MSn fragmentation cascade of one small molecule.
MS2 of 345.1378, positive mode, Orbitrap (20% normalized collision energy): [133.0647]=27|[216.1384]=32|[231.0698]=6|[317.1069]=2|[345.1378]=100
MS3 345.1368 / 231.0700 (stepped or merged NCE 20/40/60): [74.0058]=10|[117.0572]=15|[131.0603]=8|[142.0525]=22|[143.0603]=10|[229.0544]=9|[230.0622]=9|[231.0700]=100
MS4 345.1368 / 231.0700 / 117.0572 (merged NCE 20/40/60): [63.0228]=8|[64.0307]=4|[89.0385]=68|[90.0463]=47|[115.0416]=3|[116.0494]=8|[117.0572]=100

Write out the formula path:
C17H21N4O2S+, minus C6H10O2 gives C11H11N4S+, minus C3H4N3S gives C8H7N+
ADDUCT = [M+H]+
FORMULA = C17H20N4O2S
SMILES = CCOC(=O)C(CC)Sc1nnc(-c2c[nH]c3ccccc23)n1C
